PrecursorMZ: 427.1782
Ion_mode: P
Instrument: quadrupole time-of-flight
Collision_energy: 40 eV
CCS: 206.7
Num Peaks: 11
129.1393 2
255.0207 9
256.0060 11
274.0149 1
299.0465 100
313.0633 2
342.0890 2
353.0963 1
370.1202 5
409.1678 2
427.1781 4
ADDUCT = [M+H]+
FORMULA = C20H25F3N4OS
FRAGMENTS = 370.1202 C17H19F3N3OS+; 299.0465 C13H10F3N2OS+; 256.0060 C11H5F3NOS+; 255.0207 C11H6F3N2S+
SMILES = CN1CCN(CCNC(=O)c2csc(-c3cccc(C(F)(F)F)c3)n2)CC1(C)C
